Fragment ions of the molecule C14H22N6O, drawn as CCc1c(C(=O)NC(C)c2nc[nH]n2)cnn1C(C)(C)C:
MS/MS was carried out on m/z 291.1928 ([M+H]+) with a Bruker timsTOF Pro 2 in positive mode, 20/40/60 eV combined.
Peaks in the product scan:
m/z	rel_int
123.0560	999
179.1188	320
95.0609	61
108.0325	43
CCS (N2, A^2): 174.0
